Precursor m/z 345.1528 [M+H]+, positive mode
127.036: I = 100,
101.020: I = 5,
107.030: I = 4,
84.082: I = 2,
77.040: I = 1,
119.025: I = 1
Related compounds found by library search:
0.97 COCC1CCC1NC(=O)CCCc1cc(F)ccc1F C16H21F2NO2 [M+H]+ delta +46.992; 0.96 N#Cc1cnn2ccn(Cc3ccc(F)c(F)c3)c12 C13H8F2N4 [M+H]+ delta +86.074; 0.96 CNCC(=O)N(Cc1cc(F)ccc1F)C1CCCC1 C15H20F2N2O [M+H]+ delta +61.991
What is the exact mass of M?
344.1449
MolecularFormula:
C18H18F2N4O
Identify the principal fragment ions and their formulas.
127.036 C7H5F2+
Class-specific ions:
84.082 = tetrahydropyridinium (piperidine type)
Equivalents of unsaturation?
11
Putative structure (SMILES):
N#Cc1c[nH]c(C(=O)NC2CCCN(Cc3c(F)cccc3F)C2)c1
Instrument:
Bruker timsTOF Pro 2
CE:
60 eV
Collision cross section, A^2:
188.0
